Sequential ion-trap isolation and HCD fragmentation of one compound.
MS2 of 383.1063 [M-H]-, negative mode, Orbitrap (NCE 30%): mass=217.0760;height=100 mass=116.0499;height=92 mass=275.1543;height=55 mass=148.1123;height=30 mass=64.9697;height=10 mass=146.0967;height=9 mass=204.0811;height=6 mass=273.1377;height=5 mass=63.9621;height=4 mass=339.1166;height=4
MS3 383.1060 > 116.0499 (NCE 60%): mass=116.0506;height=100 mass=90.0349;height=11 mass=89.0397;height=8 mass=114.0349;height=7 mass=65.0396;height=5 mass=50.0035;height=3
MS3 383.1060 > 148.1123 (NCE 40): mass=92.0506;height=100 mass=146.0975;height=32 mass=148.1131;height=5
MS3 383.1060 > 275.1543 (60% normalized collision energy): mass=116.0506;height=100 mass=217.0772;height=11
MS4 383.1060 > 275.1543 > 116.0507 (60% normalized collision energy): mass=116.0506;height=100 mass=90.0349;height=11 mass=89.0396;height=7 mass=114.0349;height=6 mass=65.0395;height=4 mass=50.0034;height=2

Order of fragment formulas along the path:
C20H19N2O4S- -(C12H13NO4S)-> C8H6N-
C20H19N2O4S- -(C10H5NO4S)-> C10H14N-
Question: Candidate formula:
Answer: C20H20N2O4S
Question: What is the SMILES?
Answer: c1cc(S(=O)(=O)N(CCCC)c2ccccc2C(=O)O)c2ncccc2c1
